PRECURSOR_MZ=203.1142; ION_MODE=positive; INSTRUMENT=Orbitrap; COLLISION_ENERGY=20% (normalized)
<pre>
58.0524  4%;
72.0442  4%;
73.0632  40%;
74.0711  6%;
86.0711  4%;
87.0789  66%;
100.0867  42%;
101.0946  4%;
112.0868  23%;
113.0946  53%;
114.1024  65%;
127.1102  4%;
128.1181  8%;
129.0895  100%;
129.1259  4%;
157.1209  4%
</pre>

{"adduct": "[M]+", "formula": "C7H15N4O3+", "fragments": "129.0895 C5H11N3O+, 114.1024 C5H12N3+, 113.0946 C5H11N3+, 100.0867 C4H10N3+, 87.0789 C3H9N3+", "smiles": "N(CC1CCOC1)C(=NC)N[N+](=O)O", "name": "(+)-Dinotefuran"}
